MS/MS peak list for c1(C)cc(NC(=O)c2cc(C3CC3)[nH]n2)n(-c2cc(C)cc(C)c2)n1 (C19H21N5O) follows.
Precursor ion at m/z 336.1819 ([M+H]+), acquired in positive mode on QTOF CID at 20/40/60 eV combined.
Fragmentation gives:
mz,intensity,formula
336.183,100,C19H22N5O+
135.056,49,C7H7N2O+
202.135,37,C12H16N3+
77.039,18,C6H5+
228.114,15,C13H14N3O+
146.085,10,
161.108,7,
134.098,3,
159.093,3,
160.088,3,
81.045,2,C4H5N2+
172.064,2,C8H6N5+
213.089,2,C12H11N3O+
Ion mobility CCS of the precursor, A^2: 189.8
